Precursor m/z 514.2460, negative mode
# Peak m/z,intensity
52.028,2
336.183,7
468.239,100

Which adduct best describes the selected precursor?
[M+HCOO]-
Predicted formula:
C28H31N5O2
Which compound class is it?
Pyrrolopyrimidines
2D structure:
c1(O)cccc2c1CCC2N1C(=O)C(C)(C)c2cnc(Nc3cccc(CN4CCCC4)c3)nc21
Instrument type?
Orbitrap ID-X
Energy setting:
NCE 15%
